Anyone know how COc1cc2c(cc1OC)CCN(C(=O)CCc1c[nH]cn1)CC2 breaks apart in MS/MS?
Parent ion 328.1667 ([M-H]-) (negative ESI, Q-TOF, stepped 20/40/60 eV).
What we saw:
strong: m/z 120.0562 [C6H6N3-] / 138.0677 [C6H8N3O-] / 147.0455 [C9H7O2-] / 328.1678 [C18H22N3O3-]
medium: m/z 121.0407 [C6H5N2O-] / 146.0371 / 162.0690 [C8H8N3O-] / 313.1435 [C17H19N3O3-]
weak: m/z 93.0462 [C5H5N2-] / 119.0500 [C8H7O-] / 148.0536 [C7H6N3O-]
